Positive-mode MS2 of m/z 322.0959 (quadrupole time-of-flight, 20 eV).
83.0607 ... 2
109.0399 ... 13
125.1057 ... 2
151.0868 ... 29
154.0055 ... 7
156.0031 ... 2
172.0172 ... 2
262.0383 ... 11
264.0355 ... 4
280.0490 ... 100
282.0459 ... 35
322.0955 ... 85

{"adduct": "[M+H]+", "neutral_mass": "321.0880", "formula": "C15H16ClN3O3", "smiles": "CC(C)n1ncc(C(=O)Nc2ccc(C(=O)O)c(Cl)c2)c1C"}
